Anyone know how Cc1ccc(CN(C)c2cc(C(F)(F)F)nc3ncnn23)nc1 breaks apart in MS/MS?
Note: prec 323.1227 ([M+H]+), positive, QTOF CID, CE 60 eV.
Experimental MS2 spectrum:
77.039 100
79.055 54
104.031 2
106.066 69
108.081 2
134.021 3
176.043 4
189.039 3
216.049 4
218.066 3
